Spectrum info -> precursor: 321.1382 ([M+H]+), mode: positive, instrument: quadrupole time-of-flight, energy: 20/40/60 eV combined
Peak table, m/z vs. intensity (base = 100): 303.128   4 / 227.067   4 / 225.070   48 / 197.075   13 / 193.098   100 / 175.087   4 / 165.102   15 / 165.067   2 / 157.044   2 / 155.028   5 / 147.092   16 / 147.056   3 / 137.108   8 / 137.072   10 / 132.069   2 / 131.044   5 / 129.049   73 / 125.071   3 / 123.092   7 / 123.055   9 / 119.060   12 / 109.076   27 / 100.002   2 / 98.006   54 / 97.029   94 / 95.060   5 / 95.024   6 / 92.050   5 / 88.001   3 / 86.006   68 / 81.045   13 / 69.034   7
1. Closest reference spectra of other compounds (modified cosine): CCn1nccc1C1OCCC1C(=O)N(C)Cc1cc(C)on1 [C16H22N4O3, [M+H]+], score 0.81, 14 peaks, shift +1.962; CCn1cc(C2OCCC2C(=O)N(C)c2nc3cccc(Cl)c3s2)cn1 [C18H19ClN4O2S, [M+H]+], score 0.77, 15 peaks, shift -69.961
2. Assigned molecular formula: C15H20N4O2S
3. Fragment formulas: 225.070 C10H13N2O2S+, 193.098 C10H13N2O2+, 147.092 C9H11N2+, 129.049 C5H9N2S+, 109.076 C6H9N2+, 98.006 C4H4NS+, 97.029 C5H5O2+, 86.006 C3H4NS+
4. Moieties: amide, pyrazole, thiazole
5. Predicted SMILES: CCn1cc(C2OCCC2C(=O)N(C)Cc2nccs2)cn1
